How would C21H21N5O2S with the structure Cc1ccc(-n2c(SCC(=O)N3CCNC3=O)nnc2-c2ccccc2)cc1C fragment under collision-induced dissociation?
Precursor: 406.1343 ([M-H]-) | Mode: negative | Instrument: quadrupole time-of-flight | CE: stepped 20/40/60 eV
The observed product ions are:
ion at 115.9813, 12; ion at 137.0424, 3; ion at 145.0773, 22; ion at 248.1195, 19; ion at 280.0918, 100; ion at 406.1350, 19
Ion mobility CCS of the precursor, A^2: 195.0
